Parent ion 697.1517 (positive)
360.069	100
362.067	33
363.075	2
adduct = [2M+Na]+
neutral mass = 337.0805
formula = C13H15ClF3N3O2
instrument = Bruker timsTOF Pro 2
collision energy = stepped 20/40/60 eV
ccs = 252.1
